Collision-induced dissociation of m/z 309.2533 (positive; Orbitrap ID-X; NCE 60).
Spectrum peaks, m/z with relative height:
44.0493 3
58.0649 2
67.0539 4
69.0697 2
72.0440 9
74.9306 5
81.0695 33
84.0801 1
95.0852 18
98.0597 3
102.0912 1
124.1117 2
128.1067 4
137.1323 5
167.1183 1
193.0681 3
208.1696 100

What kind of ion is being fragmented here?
[M+H]+
Deduce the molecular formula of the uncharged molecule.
C18H32N2O2
Tentative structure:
O=C(NCCN1CCC(O)CC1)C1CCCC2CCCCC21
